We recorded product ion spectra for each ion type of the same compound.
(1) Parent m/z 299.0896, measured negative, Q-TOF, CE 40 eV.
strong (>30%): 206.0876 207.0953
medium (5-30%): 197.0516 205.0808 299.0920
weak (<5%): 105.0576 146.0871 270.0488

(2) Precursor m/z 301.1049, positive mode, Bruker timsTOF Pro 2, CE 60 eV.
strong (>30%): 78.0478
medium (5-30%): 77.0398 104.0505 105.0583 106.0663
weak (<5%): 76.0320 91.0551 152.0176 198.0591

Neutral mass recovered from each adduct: 300.0969 from 299.0896 as [M-H]-, 300.0976 from 301.1049 as [M+H]+.
Q: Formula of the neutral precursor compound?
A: C13H20N2O2S2
Q: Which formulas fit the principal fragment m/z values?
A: from the [M-H]- precursor, 207.0953 C11H15N2S-, 206.0876 C11H14N2S-, 205.0808 C11H13N2S-, 197.0516 C9H11NO2S-, 105.0576 C7H7N-
Q: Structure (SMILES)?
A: CCS(=O)(=O)Nc1cccc(CN2CCSCC2)c1
